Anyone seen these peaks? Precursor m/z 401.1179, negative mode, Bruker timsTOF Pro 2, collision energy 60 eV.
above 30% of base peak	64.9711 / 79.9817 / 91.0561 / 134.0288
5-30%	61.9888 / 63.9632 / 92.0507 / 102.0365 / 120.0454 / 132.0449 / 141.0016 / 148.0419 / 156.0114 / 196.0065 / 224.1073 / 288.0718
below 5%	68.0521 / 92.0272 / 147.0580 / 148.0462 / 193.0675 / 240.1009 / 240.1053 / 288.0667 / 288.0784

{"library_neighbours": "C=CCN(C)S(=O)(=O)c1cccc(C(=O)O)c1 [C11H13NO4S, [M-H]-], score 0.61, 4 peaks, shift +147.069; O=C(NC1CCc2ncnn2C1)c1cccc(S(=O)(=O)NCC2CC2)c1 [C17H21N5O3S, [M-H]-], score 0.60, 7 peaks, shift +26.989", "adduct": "[M-H]-", "formula": "C20H22N2O5S", "smiles": "C1CCCN1S(=O)(=O)c1cccc(C(=O)NCCc2ccc(C(=O)O)cc2)c1", "name": "4-(2-{[3-(pyrrolidine-1-sulfonyl)phenyl]formamido}ethyl)benzoic acid"}
